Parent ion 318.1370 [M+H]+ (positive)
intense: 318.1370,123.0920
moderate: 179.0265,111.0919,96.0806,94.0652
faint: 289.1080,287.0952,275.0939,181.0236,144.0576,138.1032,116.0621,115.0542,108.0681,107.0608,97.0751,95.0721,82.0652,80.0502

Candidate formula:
C17H20ClN3O
For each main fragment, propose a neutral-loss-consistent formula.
179.0265 C10H8ClO+; 123.0920 C7H11N2+; 116.0621 C9H8+; 115.0542 C9H7+; 111.0919 C6H11N2+; 108.0681 C6H8N2+; 94.0652 C6H8N+
What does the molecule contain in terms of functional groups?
secondary amine; benzene ring; pyrazole; aryl chloride
Best-matching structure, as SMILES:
Cc1nn(C)c(C)c1CNCC1=Cc2cc(Cl)ccc2OC1
Instrument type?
Bruker timsTOF Pro 2
CE:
20/40/60 eV combined
CCS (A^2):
167.2
